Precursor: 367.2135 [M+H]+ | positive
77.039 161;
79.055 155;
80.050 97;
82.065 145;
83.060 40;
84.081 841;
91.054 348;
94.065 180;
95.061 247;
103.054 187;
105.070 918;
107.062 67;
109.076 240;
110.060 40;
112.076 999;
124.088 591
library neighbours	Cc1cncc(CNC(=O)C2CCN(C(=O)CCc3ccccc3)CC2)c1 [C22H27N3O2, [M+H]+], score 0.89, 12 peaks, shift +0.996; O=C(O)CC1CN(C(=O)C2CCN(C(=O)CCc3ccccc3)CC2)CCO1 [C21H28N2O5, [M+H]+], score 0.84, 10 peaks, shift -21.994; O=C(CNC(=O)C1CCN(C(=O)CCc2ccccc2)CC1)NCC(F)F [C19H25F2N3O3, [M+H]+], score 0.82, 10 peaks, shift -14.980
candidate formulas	C21H26N4O2 (+1.8 ppm), C16H26F4N4O (+5.3 ppm), C17H22N10 (+9.1 ppm); 42 CHNOPSFCl formulas within 10 ppm
formula	C21H26N4O2
precursor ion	C21H27N4O2+
fragments	124.088 C6H10N3+, 112.076 C6H10NO+, 109.076 C6H9N2+, 105.070 C8H9+, 103.054 C8H7+, 95.061 C5H7N2+, 91.054 C7H7+, 84.081 C5H10N+
smiles	O=C(CCc1ccccc1)N1CCC(C(=O)N2CCc3[nH]ncc3C2)CC1
name	3-phenyl-1-(4-{1H,4H,5H,6H,7H-pyrazolo[4,3-c]pyridine-5-carbonyl}piperidin-1-yl)propan-1-one
instrument	Bruker timsTOF Pro 2
collision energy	60 eV
ccs	190.4
